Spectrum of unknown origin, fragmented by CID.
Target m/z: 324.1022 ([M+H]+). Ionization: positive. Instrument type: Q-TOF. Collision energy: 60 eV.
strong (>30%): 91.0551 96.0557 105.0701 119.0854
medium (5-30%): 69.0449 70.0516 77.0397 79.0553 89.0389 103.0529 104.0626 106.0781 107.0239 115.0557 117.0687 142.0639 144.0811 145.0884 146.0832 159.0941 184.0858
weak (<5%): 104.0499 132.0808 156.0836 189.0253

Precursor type [M+H]+; M(neutral) = 324.1022 - 1.0073 = 323.0949 Da.
Elemental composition C14H17N3O4S (+2.9 ppm, RDBE 8), picked from 66 formulas within 10 ppm.
Which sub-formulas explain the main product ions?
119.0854 C9H11+, loss of C5H7N3O4S
117.0687 C9H9+, loss of C5H9N3O4S
106.0781 C8H10+, loss of C6H8N3O4S
105.0701 C8H9+, loss of C6H9N3O4S
104.0626 C8H8+, loss of C6H10N3O4S
103.0529 C8H7+, loss of C6H11N3O4S
96.0557 C4H6N3+, loss of C10H12O4S
77.0397 C6H5+, loss of C8H13N3O4S; phenyl
69.0449 C3H5N2+, loss of C11H13NO4S
Parts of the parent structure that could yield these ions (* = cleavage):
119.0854 *c1c(C)cc(C)cc1C
117.0687 *c1c(C)cc(C)cc1C
96.0557 *Nc1cnn(C)c1*
Solution: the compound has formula C14H17N3O4S and SMILES Cc1cc(C)c(S(=O)(=O)Nc2cnn(C)c2C(=O)O)c(C)c1.
